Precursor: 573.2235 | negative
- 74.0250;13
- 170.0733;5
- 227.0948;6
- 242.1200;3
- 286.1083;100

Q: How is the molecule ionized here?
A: [2M-H]-
Q: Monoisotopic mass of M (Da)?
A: 287.1158
Q: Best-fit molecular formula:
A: C16H17NO4
Q: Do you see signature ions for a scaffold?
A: 74.0250 = glycinate
Q: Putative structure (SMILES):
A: COc1ccc2cc(C(C)C(=O)NCC(=O)O)ccc2c1
Q: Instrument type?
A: Bruker timsTOF Pro 2
Q: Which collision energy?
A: 40 eV
Q: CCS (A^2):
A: 233.5
